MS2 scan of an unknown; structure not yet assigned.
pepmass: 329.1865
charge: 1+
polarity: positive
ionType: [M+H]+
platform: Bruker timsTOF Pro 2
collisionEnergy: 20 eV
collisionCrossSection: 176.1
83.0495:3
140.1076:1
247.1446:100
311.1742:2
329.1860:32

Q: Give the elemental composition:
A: C19H24N2O3
Q: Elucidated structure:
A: O=C(C1CN(C(=O)C2CCC2)c2ccccc2O1)N1CCCCC1
